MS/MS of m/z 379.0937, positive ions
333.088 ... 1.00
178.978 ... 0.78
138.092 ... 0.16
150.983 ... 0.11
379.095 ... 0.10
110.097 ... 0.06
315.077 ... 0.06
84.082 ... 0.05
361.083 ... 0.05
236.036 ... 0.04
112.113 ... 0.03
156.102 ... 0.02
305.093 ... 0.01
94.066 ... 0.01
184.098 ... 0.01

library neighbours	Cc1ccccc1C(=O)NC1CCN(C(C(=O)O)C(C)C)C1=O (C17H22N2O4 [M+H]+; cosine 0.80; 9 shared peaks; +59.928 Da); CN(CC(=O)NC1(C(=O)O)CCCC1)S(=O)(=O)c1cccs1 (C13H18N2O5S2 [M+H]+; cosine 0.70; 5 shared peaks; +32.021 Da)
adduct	[M+H]+
formula	C15H17F3N2O4S
precursor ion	C15H18F3N2O4S+
fragments	333.088 C14H16F3N2O2S+, 315.077 C14H14F3N2OS+, 178.978 C6H2F3OS+, 110.097 C7H12N+, 84.082 C5H10N+
neutral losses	CH2O2 (formic acid (or H2O + CO)) to 333.088
name	3-methyl-2-{2-oxo-3-[4-(trifluoromethyl)thiophene-3-amido]pyrrolidin-1-yl}butanoic acid
smiles	CC(C)C(C(=O)O)N1CCC(NC(=O)c2cscc2C(F)(F)F)C1=O
instrument	Bruker timsTOF Pro 2
collision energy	stepped 20/40/60 eV
ccs	178.4
